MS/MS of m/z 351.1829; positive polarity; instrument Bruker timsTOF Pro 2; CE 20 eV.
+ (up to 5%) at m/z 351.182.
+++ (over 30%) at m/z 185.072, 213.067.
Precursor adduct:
[M+H]+
What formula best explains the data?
C20H22N4O2
Which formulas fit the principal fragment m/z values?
213.067 C12H9N2O2+; 185.072 C11H9N2O+
Groups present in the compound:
amide, nitrile, benzene ring
Connectivity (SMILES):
c1cc(=O)n(CC(=O)NCC2CCC(C#N)CC2)nc1-c1ccccc1
